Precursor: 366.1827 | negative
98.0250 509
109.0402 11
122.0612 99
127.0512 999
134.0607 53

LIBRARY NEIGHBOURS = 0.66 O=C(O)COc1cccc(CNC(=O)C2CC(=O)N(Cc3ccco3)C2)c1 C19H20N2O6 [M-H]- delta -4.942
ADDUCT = [M-H]-
NEUTRAL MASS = 367.1896
CANDIDATE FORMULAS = C21H25N3O3 (+1.0 ppm), C19H27F2N3S (+1.6 ppm), C14H30FN5OS2 (+6.5 ppm); 48 CHNOPSFCl formulas within 10 ppm
FORMULA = C21H25N3O3
PRECURSOR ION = C21H24N3O3-
GROUPS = amide, lactam, benzene ring, pyridine
NAME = N-[(4,6-dimethyl-2-oxo-1,2-dihydropyridin-3-yl)methyl]-5-oxo-1-(2-phenylethyl)pyrrolidine-3-carboxamide
SMILES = Cc1cc(C)c(CNC(=O)C2CC(=O)N(CCc3ccccc3)C2)c(=O)[nH]1
INSTRUMENT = Bruker timsTOF Pro 2
COLLISION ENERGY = 40 eV
CCS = 189.8
